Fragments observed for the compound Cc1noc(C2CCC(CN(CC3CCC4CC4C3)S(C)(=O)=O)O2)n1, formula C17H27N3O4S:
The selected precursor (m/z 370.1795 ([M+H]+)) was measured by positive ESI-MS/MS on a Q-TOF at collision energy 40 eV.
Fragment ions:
strong (>30%): 67.054 [C5H7+] 100.076 109.101 [C8H13+] 138.128 [C9H16N+] 167.082 [C8H11N2O2+]
medium (5-30%): 81.070 [C6H9+] 83.049 [C5H7O+] 196.108 [C9H14N3O2+]
Ion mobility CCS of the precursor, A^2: 186.3
